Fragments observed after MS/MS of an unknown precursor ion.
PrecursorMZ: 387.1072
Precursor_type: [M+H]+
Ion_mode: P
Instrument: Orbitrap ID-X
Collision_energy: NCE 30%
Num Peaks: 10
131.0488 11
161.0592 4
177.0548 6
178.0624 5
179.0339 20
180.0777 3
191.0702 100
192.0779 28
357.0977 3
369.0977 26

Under [M+H]+, neutral M equals 387.1072 - 1.0073 = 386.0999 Da.
Accurate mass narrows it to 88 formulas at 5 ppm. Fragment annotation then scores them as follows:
C18H20F2O5S -0.1 ppm, 100%
C20H18O8 -0.6 ppm, 100%
C15H19ClN4O6 +1.6 ppm, 100%
C16H15ClN8O2 -1.9 ppm, 100%
Fragment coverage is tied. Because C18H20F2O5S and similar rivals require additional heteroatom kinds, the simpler C20H18O8 is chosen (-0.6 ppm; RDBE 12).
Product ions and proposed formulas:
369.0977 C20H17O7+, loss of water (H2O)
192.0779 C11H12O3+, loss of C9H7O5
191.0702 C11H11O3+, loss of C9H8O5
179.0339 C9H7O4+, loss of C11H12O4
131.0488 C9H7O+, loss of C11H12O7
Producer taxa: Aleurites moluccanus
Confirmed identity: Moluccanin, C20H18O8, COc1cc(C2Oc3cc4oc(=O)ccc4cc3OC2CO)cc(OC)c1O
